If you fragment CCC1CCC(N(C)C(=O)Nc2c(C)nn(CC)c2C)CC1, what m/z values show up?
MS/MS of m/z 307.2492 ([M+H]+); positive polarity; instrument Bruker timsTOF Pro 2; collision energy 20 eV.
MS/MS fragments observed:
# mass | height
142.1601 | 11
166.0985 | 100
307.2494 | 53
CCS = 186.3
